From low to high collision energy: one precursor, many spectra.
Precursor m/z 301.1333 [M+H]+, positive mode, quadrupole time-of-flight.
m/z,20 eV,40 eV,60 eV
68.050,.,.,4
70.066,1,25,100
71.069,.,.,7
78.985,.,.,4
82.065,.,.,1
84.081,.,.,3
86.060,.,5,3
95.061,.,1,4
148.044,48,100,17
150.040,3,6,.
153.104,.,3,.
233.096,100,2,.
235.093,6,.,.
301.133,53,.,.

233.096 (C9H17N2O3S+) is most intense at low collision energy but is overtaken by 70.066 (C4H8N+) at high collision energy.
FORMULA: C12H20N4O3S
SMILES: CC(Cn1cccn1)NC(=O)C1CCCN1S(C)(=O)=O
